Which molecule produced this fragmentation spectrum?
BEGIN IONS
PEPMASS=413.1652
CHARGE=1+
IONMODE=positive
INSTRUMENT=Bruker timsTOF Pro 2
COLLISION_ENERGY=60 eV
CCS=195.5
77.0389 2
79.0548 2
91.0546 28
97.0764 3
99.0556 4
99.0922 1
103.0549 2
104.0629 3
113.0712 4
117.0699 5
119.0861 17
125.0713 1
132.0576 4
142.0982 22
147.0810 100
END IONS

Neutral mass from [M+H]+: 413.1652 - 1.0073 = 412.1579 Da.
Of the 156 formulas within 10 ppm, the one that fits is C21H24N4O3S (+2.5 ppm, RDBE 12).
Peak-by-peak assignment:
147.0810 C10H11O+, loss of C11H14N4O2S
142.0982 C6H12N3O+, loss of C15H13NO2S
119.0861 C9H11+, loss of C12H14N4O3S
117.0699 C9H9+, loss of C12H16N4O3S
113.0712 C5H9N2O+, loss of C16H16N2O2S
99.0556 C4H7N2O+, loss of C17H18N2O2S
91.0546 C7H7+, loss of C14H18N4O3S; benzyl/tropylium
Hit: N-(3-{3-oxo-octahydroimidazo[1,5-a]pyrazine-7-carbonyl}thiophen-2-yl)-4-(propan-2-yl)benzamide, C21H24N4O3S, CC(C)c1ccc(C(=O)Nc2sccc2C(=O)N2CCN3C(=O)NCC3C2)cc1
